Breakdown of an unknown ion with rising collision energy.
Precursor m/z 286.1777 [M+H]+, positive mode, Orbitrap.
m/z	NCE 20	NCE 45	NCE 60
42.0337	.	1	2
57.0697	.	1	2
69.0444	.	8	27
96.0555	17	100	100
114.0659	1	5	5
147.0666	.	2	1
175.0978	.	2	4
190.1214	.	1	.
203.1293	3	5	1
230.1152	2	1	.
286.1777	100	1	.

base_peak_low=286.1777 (C14H20N7+); base_peak_high=96.0555 (C4H6N3+)
1. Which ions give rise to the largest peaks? 96.0555 C4H6N3+
2. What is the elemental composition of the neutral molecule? C14H19N7
3. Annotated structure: Cn1ncc(CNc2nccn3nc(C(C)(C)C)cc23)n1
